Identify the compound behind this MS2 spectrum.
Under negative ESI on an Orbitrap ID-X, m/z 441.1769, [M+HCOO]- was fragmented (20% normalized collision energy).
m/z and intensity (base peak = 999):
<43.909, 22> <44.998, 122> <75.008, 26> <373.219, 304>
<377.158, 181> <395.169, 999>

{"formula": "C20H28O8", "class": "Prenol lipids / Terpene lactones", "name": "14,15beta-dihydroxyklaineanone", "smiles": "CC1=CC(=O)C(O)C2(C)C1CC1OC(=O)C(O)C3(O)C(C)C(O)C(O)C2C13C", "main_family": "Simaroubaceae"}
